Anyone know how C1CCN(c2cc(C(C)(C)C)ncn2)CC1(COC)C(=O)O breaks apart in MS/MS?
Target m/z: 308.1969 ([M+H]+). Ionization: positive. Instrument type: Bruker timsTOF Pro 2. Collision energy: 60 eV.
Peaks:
216.150/100
202.135/42
292.166/42
164.119/37
218.166/22
232.181/16
149.095/15
136.095/11
Collision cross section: 173.2
